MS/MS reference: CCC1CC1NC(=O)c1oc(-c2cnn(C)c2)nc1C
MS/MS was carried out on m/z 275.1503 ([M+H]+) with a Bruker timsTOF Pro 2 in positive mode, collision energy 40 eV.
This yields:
<pre>
[93.0454,6],
[95.0611,20],
[107.0610,9],
[108.0571,99],
[109.0410,100],
[121.0404,18],
[123.0561,29],
[134.0721,23],
[136.0877,8],
[137.0717,7],
[149.0593,8],
[162.0674,14],
[163.0742,8],
[164.0827,67],
[190.0617,6],
[207.0887,10]
</pre>
